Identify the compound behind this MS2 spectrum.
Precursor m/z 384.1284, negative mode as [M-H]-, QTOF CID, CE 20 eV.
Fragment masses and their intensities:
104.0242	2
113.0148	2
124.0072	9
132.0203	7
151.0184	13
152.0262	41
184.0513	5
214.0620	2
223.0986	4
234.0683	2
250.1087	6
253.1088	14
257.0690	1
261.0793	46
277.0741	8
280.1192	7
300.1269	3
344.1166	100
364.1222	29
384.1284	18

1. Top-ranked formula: C16H18F3N5O3
2. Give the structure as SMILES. C1COCCC1(NC(=O)c1ccnn1CC(F)(F)F)c1nc(C2CC2)no1
